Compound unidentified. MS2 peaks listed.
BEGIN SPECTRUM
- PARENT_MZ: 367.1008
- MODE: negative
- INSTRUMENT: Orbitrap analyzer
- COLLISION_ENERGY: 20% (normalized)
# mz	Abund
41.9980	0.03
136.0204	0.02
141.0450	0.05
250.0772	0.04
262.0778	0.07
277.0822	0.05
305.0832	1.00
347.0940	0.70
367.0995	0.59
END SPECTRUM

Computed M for [M-H]-: 367.1008 + 1.0073 = 368.1081
Formula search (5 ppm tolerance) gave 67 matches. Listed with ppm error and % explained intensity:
C9H12F4N10O2 0.0 ppm, 100%
C19H14F2N4O2 -1.1 ppm, 100%
C10H16F3N8O2P -1.4 ppm, 100%
C22H13FN4O +2.0 ppm, 97%
Candidates C19H14F2N4O2 and C9H12F4N10O2 explain the spectrum equally; C19H14F2N4O2 is correct (-1.1 ppm, RDBE 14).
Observed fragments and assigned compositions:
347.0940 C19H12FN4O2-, loss of hydrogen fluoride (FH)
305.0832 C17H10FN4O-, loss of C2H3FO
141.0450 C9H5N2-, loss of C10H8F2N2O2
ID: Cc1nnc(-c2cc3ccccc3n2CC(=O)Nc2ccc(F)cc2F)o1  FORMULA: C19H14F2N4O2
